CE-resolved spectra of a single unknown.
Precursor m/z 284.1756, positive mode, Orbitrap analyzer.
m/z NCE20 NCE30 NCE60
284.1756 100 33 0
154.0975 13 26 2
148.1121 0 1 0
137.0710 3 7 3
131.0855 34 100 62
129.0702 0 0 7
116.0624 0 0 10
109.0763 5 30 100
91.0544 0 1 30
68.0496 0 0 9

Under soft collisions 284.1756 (C17H22N3O+) leads; under hard collisions 109.0763 (C6H9N2+) leads.
Question: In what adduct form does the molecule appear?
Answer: [M+H]+
Question: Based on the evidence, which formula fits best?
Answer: C17H21N3O
Question: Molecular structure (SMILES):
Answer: Cc1ccc2c(c1)CCC2NC(=O)Cc1c(C)n[nH]c1C
